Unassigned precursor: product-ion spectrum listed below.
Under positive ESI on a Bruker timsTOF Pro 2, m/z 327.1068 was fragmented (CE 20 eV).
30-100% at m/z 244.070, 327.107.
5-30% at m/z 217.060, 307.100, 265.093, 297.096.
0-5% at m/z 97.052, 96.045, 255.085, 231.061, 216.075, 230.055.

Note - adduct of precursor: [M+H]+. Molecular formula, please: C14H13F3N4O2. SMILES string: Cc1cc(C(F)(F)F)c2c(=O)n(Cc3cc(C)on3)n(C)c2n1.
